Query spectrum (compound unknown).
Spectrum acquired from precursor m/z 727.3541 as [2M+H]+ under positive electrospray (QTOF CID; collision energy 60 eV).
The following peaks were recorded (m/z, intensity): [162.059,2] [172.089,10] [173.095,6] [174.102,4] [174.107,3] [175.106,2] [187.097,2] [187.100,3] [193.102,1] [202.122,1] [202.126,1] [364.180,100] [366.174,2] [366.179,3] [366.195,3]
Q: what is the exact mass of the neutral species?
363.1729
The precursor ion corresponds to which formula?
C34H51N10O4S2+
Assign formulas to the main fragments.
364.180 C17H26N5O2S+, 174.102 C10H12N3+
State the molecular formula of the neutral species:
C17H25N5O2S
What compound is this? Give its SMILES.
CC(c1ccc(-n2cncn2)cc1)N(C)S(=O)(=O)N1CCCCCC1
Common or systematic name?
N-methyl-N-{1-[4-(1H-1,2,4-triazol-1-yl)phenyl]ethyl}azepane-1-sulfonamide
